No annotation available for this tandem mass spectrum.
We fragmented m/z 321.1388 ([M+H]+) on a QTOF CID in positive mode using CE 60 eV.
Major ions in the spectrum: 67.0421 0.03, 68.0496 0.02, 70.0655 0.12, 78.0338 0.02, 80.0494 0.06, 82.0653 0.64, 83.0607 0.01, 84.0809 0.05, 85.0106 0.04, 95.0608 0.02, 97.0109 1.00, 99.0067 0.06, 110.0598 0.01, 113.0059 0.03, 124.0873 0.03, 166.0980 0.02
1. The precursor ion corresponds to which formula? C15H21N4O2S+
2. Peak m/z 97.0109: C5H5S+
3. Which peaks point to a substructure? 70.0655 = pyrrolinium (proline/pyrrolidine immonium)
4. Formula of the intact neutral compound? C15H20N4O2S
5. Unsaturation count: 8
6. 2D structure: Cc1nc(C2CCCN2CC(=O)N(C)Cc2ccsc2)no1
